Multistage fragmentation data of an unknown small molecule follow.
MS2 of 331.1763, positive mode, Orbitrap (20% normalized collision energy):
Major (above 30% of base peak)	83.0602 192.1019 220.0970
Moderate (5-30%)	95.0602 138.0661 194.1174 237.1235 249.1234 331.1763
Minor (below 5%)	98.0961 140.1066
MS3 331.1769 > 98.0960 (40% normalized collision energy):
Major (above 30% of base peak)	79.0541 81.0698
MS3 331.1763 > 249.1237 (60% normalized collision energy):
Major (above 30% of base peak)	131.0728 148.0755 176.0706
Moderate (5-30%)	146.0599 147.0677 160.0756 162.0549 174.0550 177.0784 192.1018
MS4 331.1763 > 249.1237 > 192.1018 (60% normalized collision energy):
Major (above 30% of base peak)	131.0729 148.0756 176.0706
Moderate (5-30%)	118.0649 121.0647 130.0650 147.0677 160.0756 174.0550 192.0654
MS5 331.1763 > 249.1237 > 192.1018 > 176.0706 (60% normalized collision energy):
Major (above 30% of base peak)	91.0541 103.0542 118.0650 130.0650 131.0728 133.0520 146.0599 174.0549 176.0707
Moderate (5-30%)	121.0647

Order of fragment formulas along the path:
C17H23N4O3+ -(C4H6N2)-> C13H17N2O3+ -(C2H3NO)-> C11H14NO2+ -(CH4)-> C10H10NO2+
1. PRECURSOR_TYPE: [M+H]+
2. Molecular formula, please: C17H22N4O3
3. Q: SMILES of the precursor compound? c1c2c(cc(OC)c1OC)CCN(C(=O)NCc1cn[nH]c1C)C2
